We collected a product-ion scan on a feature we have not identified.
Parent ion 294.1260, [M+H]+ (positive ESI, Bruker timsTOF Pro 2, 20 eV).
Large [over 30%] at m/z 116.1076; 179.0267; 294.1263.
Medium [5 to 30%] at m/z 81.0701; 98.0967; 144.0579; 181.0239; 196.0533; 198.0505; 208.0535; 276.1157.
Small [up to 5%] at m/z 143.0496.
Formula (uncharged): C16H20ClNO2. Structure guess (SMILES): O=C(NCCC1CCCO1)C1CC1c1ccc(Cl)cc1.
